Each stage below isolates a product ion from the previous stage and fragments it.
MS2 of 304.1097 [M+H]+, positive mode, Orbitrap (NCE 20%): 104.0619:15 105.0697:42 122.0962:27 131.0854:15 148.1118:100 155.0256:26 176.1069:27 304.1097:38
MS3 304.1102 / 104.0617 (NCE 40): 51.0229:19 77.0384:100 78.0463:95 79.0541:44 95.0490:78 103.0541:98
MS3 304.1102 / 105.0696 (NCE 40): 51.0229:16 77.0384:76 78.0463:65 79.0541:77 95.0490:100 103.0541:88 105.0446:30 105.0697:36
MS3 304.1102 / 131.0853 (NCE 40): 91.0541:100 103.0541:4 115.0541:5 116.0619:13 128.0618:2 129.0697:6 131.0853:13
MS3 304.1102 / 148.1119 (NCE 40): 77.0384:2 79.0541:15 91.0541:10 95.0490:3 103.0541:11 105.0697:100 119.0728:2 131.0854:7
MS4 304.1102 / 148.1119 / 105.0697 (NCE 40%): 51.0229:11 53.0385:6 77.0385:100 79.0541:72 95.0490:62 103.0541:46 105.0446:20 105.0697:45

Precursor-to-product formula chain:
C17H19ClNO2+, minus C9H11ClNO2 gives C8H8+
C17H19ClNO2+, minus C9H10ClNO2 gives C8H9+
C17H19ClNO2+, minus C7H5ClO2 gives C10H14N+, minus C2H5N gives C8H9+
Question: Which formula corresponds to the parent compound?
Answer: C17H18ClNO2
Question: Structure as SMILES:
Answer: CC(Oc1ccccc1Cl)C(=O)NCCc1ccccc1
Question: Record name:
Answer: 2-(2-chlorophenoxy)-N-(2-phenylethyl)propanamide
